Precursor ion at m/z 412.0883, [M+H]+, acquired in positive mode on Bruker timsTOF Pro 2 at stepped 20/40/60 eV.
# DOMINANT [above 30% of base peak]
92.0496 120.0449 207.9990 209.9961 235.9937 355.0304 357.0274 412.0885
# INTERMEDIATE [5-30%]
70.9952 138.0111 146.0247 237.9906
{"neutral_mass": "411.0808", "precursor_ion": "C21H19ClN3O2S+", "fragments": "355.0304 C18H12ClN2O2S+, 235.9937 C11H7ClNOS+, 207.9990 C10H7ClNS+, 120.0449 C7H6NO+, 92.0496 C6H6N+", "formula": "C21H18ClN3O2S", "rdbe": "14", "groups": "amide, benzene ring, thiazole, aryl chloride", "smiles": "c1ccc(NC(=O)Cc2csc(-c3ccccc3Cl)n2)cc1C(=O)NC1CC1", "name": "3-{2-[2-(2-chlorophenyl)-1,3-thiazol-4-yl]acetamido}-N-cyclopropylbenzamide"}
